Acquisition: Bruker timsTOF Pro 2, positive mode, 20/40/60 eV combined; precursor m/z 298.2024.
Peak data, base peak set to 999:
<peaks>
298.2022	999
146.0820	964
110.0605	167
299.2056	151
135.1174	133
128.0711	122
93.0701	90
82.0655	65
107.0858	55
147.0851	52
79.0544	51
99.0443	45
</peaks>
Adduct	[M+H]+
Formula	C16H27NO4
Fragments	146.0820 C6H12NO3+, 135.1174 C10H15+, 110.0605 C6H8NO+
Groups	carboxylic acid, amide, alcohol, piperidine
Smiles	O=C(CCCC1CCCCC1)N1CCC(O)(C(=O)O)CC1
Name	1-(4-cyclohexylbutanoyl)-4-hydroxypiperidine-4-carboxylic acid
